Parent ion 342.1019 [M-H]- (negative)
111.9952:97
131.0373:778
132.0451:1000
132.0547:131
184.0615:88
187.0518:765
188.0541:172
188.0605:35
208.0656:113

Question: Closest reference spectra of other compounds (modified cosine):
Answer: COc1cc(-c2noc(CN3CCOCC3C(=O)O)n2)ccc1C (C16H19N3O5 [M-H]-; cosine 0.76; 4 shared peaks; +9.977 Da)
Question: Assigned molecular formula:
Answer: C18H18ClN3O2
Question: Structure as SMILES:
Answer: Cc1ccc(C(=O)NCC2CC2)cc1NC(=O)c1ccncc1Cl
Question: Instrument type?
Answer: Bruker timsTOF Pro 2
Question: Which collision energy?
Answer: 60 eV
Question: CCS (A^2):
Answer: 187.8
